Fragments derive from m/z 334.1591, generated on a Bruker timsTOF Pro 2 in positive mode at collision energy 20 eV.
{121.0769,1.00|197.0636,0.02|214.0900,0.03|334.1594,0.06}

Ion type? [M+H]+
Which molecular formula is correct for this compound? C17H23N3O2S
Propose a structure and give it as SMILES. CCC(C)c1ccc(S(=O)(=O)NC(C)c2nccnc2C)cc1
